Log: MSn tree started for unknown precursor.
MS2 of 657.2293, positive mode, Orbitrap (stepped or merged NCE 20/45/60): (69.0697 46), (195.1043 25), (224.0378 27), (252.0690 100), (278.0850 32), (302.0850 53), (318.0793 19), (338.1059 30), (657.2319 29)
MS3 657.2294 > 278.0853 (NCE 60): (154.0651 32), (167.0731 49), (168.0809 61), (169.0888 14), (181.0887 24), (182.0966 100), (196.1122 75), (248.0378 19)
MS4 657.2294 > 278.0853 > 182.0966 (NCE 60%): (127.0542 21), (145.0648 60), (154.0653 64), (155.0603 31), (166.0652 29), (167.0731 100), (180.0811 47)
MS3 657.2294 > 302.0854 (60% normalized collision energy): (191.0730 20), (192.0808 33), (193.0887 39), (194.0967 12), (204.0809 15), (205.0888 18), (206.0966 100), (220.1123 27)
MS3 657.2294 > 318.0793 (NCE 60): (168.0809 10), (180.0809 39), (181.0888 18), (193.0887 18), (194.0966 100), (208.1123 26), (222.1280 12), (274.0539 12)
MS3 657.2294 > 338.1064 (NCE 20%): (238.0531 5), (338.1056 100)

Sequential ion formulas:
C33H41N2O8S2+ -(C19H25NO5S)-> C14H16NO3S+ -(CH4O3S)-> C13H12N+
C33H41N2O8S2+ -(C17H25NO5S)-> C16H16NO3S+
C33H41N2O8S2+ -(C17H25NO4S)-> C16H16NO4S+
C33H41N2O8S2+ -(C17H21NO3S)-> C16H20NO5S+
Give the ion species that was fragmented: [M]+. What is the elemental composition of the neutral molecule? C33H41N2O8S2+. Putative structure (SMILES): CCN1C(=CC=CC=CC2=[N+](CCCCCC(=O)O)c3ccc(S(=O)(=O)O)cc3C2(C)C)C(C)(C)c2cc(S(=O)(=O)O)ccc21.
